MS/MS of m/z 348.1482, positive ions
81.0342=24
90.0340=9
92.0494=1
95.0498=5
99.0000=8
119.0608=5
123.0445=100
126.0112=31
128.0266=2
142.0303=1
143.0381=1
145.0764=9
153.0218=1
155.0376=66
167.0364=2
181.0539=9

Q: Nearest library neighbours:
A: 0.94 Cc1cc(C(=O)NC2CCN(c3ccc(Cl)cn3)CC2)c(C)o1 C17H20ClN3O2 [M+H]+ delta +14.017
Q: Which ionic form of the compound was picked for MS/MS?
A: [M+H]+
Q: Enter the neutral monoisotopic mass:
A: 347.1401
Q: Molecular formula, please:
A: C18H22ClN3O2
Q: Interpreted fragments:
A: 181.0539 C9H10ClN2+; 155.0376 C7H8ClN2+; 145.0764 C9H9N2+; 126.0112 C6H5ClN+; 123.0445 C7H7O2+; 119.0608 C7H7N2+; 90.0340 C6H4N+; 81.0342 C5H5O+
Q: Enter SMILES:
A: Cc1ccc(Cl)c(N2CCC(NC(=O)c3cc(C)oc3C)CC2)n1
Q: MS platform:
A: Bruker timsTOF Pro 2
Q: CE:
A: 60 eV
Q: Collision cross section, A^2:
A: 182.3
